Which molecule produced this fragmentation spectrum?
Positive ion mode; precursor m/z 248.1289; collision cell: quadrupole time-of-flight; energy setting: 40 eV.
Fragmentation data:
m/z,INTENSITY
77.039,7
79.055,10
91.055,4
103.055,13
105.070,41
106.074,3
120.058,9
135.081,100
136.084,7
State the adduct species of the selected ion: [M+H-NH3]+. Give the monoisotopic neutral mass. 264.1474. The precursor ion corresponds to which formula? C14H18NO3+. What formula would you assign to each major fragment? 135.081 C9H11O+; 105.070 C8H9+; 103.055 C8H7+. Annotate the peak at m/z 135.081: C9H11O+. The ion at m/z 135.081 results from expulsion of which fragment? C5H7NO2. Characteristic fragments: 91.055 = benzyl/tropylium, 77.039 = phenyl. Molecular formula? C14H20N2O3. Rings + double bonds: 6. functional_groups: amide; methoxy; benzene ring. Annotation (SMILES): CCN(CC(N)=O)C(=O)C(C)c1ccc(OC)cc1.
